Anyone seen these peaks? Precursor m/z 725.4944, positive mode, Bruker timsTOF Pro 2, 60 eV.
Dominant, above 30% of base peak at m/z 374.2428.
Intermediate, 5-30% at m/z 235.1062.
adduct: [2M+Na]+
neutral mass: 351.2522
formula: C19H33N3O3
precursor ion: C38H66N6NaO6+
smiles: N(C(=O)N1C(C)CC2CCCCC21)C1CCN(C(=O)CCOC)CC1
